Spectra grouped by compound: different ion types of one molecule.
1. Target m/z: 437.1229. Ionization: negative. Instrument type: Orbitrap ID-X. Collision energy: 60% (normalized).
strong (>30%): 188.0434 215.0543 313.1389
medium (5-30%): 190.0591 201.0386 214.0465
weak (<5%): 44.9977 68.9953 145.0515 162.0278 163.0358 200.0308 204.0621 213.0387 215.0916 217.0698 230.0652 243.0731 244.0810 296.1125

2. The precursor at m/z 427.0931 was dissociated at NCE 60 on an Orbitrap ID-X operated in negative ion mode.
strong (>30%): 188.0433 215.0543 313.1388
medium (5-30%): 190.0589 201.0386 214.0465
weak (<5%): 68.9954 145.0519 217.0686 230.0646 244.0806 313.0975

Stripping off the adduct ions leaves 392.1247 from 437.1229 as [M+HCOO]-; 392.1237 from 427.0931 as [M+Cl]-.
1. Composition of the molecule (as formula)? C14H19F3N6O2S
2. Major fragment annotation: from the [M+HCOO]- precursor, 313.1389 C13H16F3N6-
3. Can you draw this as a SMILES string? Cc1c(NCC2CCCN2S(C)(=O)=O)nn2c(C(F)(F)F)nnc2c1C
